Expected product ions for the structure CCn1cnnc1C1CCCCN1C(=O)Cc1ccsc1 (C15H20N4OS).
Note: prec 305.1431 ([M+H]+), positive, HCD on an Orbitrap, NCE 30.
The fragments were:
98.071|100
84.081|76
181.145|10
208.079|10
305.143|8
186.091|3
70.040|2
